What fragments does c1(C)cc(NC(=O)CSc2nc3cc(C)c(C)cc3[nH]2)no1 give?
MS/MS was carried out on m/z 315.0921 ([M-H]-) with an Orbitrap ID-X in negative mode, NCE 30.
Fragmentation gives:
97.0402 26 C4H5N2O-
177.0484 5 C9H9N2S-
189.0486 18 C10H9N2S-
217.0436 100 C11H9N2OS-
241.1086 2
